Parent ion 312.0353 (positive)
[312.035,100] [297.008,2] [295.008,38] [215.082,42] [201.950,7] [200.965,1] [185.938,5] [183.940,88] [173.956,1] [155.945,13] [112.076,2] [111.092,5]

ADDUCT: [M+H]+
FORMULA: C12H14BrN3O2
FRAGMENTS: 295.008 C12H12BrN2O2+; 215.082 C12H11N2O2+; 183.940 C6H3BrNO+; 155.945 C5H3BrN+; 111.092 C6H11N2+
NEUTRAL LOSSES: H3N (ammonia) to 295.008
SMILES: CC1CN(C(=O)c2ncccc2Br)CC1C(N)=O
NAME: (3S,4S)-1-(3-bromopyridine-2-carbonyl)-4-methylpyrrolidine-3-carboxamide
INSTRUMENT: Bruker timsTOF Pro 2
COLLISION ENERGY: 20 eV
CCS: 156.8
